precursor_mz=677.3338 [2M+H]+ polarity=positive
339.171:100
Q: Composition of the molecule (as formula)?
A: C20H22N2O3
Q: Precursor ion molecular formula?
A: C40H45N4O6+
Q: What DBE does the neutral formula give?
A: 11
Q: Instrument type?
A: Bruker timsTOF Pro 2
Q: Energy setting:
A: 20 eV
Q: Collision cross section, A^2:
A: 251.5
